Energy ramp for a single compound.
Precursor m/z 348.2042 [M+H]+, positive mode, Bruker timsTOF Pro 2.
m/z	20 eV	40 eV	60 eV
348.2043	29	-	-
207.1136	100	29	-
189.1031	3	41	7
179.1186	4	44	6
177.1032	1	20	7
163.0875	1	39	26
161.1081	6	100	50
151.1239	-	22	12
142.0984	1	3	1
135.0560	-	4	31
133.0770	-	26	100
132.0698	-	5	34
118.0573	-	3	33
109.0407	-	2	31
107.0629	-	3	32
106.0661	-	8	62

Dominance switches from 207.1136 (C11H15N2O2+) to 133.0770 (C8H9N2+) across the collision energy range.
{"formula": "C17H25N5O3", "smiles": "CCn1cc(C(=O)N2CCN3C(=O)NCC3C2)c(C2CCOCC2)n1"}
